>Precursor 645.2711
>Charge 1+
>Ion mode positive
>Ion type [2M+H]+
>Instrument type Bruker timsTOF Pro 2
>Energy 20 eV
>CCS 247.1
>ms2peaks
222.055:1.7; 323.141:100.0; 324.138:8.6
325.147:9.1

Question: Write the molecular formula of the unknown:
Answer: C19H18N2O3
Question: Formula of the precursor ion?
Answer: C38H37N4O6+
Question: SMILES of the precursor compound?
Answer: c1cccc(-c2onc3ccc(C(=O)N4CCOCC4C)cc23)c1
